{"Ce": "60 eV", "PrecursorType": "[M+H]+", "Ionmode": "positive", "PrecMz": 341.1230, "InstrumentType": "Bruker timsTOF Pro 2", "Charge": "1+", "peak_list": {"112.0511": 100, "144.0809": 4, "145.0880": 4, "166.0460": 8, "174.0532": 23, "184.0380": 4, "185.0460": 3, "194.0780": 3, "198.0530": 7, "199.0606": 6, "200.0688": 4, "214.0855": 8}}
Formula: C15H15F3N4O2
Smiles: Cn1cnn(CC(=O)N2CCCc3c2cccc3C(F)(F)F)c1=O
